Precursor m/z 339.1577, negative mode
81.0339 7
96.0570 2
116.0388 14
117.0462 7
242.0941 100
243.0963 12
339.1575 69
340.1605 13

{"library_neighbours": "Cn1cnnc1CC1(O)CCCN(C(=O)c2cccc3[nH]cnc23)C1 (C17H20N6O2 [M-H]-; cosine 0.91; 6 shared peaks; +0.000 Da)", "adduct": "[M-H]-", "candidate_formulas": "C17H20N6O2 (+0.6 ppm), C12H23F3N6S (-2.1 ppm), C11H22F2N6O4 (-6.1 ppm); 45 CHNOPSFCl formulas within 10 ppm", "formula": "C17H20N6O2", "fragments": "242.0941 C13H12N3O2-; 117.0462 C7H5N2-; 116.0388 C7H4N2-; 81.0339 C5H5O-", "smiles": "Cn1cnnc1CC1(O)CCCN(C(=O)c2cccc3[nH]ncc23)C1", "instrument": "Bruker timsTOF Pro 2", "collision_energy": "stepped 20/40/60 eV", "ccs": "175.9"}
